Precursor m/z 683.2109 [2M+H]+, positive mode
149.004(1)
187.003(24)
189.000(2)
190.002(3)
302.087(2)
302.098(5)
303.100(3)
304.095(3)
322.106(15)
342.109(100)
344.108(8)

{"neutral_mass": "341.1010", "formula": "C15H17F2N3O2S", "instrument": "Bruker timsTOF Pro 2", "collision_energy": "40 eV", "ccs": "256.1"}
